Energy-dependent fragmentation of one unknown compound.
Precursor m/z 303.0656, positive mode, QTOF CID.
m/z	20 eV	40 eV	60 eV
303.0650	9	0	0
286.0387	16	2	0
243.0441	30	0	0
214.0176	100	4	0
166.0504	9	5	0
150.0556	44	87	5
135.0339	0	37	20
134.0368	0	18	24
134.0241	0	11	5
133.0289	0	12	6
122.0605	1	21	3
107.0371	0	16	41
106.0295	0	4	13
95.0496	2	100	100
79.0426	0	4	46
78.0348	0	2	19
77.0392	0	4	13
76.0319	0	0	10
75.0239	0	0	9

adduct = [M+H]+
fragments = 286.0387 C11H12NO6S+, 243.0441 C9H11N2O4S+, 214.0176 C8H8NO4S+, 150.0556 C8H8NO2+, 134.0368 C8H6O2+, 134.0241 C7H4NO2+, 133.0289 C8H5O2+, 122.0605 C7H8NO+
formula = C11H14N2O6S
smiles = COC(=O)CNS(=O)(=O)c1ccc(OC)c(C(N)=O)c1
